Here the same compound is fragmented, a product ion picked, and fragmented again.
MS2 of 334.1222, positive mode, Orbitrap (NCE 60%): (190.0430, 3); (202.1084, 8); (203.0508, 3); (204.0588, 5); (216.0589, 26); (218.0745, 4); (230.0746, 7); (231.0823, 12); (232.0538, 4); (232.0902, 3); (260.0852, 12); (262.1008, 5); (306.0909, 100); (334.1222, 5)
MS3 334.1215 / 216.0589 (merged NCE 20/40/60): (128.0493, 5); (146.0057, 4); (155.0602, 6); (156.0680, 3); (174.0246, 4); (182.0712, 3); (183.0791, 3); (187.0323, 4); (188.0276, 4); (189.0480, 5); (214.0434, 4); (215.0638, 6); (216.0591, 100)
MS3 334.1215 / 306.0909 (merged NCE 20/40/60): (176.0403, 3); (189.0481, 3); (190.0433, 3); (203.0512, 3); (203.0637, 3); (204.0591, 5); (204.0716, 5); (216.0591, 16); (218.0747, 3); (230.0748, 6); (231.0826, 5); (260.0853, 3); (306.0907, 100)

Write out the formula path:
C16H20N3O3S+, minus C5H10O3 gives C11H10N3S+
C16H20N3O3S+, minus C2H4 gives C14H16N3O3S+
By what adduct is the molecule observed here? [M+H]+. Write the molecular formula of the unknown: C16H19N3O3S. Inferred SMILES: CCOC(=O)C1CCc2sc3ncnc(N4CCOCC4)c3c21. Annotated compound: ethyl 4-(4-morpholinyl)-6,7-dihydro-5H-cyclopenta[4,5]thieno[2,3-d]pyrimidine-5-carboxylate.
